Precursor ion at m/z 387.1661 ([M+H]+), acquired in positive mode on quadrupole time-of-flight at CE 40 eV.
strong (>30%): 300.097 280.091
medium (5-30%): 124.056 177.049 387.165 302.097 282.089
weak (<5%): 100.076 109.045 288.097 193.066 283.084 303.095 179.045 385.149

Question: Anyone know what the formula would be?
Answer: C20H23FN4OS
Question: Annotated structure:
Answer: Cc1sc2nc(CN3CCOCC3)nc(NCc3ccccc3F)c2c1C
Question: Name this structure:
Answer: N-[(2-fluorophenyl)methyl]-5,6-dimethyl-2-[(morpholin-4-yl)methyl]thieno[2,3-d]pyrimidin-4-amine
